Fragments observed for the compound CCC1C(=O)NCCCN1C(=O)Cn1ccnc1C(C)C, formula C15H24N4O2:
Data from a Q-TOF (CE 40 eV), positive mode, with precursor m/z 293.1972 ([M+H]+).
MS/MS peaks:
151.0873 100 C8H11N2O+
293.1980 64 C15H25N4O2+
84.0820 27 C5H10N+
98.0975 23 C6H12N+
141.1033 20 C7H13N2O+
113.1085 19 C6H13N2+
125.1083 15 C7H13N2+
123.0925 14 C7H11N2+
